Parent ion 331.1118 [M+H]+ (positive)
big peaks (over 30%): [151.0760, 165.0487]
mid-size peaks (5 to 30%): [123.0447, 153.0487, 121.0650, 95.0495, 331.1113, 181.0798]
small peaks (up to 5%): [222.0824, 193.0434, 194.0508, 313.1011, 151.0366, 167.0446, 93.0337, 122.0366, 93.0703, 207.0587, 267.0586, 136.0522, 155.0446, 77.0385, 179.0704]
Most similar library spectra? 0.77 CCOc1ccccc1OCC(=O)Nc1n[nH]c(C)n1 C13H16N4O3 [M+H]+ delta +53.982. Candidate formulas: C17H15F5O (+0.7 ppm), C17H18N2O3S (+2.2 ppm), C16H20ClFO4 (+3.4 ppm), C13H22Cl2F2N2O (-9.7 ppm); 74 CHNOPSFCl formulas within 10 ppm. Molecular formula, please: C17H18N2O3S. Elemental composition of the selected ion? C17H19N2O3S+. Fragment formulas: 165.0487 C8H9N2S+, 153.0487 C7H9N2S+, 151.0760 C9H11O2+, 123.0447 C7H7O2+, 121.0650 C8H9O+. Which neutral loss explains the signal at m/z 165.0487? C9H10O3. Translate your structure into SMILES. CCOc1ccccc1OCC(=O)Nc1sc(C)c(C)c1C#N. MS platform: Bruker timsTOF Pro 2. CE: 20 eV. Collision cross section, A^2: 178.0.
